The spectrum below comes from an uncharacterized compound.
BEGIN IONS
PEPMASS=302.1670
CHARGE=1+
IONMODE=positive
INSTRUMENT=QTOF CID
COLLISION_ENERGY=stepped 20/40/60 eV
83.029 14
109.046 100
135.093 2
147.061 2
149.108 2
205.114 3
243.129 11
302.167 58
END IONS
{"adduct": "[M+H]+", "formula": "C17H20FN3O", "smiles": "c1ccc(Cn2nc(C)c(C3CCCC(=O)N3)c2C)cc1F"}
